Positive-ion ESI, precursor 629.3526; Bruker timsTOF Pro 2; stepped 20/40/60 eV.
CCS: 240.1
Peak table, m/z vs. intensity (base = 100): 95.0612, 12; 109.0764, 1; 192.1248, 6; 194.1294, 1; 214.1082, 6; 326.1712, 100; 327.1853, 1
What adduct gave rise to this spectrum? [2M+Na]+. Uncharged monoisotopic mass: 303.1808. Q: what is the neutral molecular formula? C14H21N7O. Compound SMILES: CC(C)c1nc(C2CCCN2Cc2nnnn2C2CC2)no1. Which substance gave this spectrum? 1-cyclopropyl-5-({2-[5-(propan-2-yl)-1,2,4-oxadiazol-3-yl]pyrrolidin-1-yl}methyl)-1H-1,2,3,4-tetrazole.
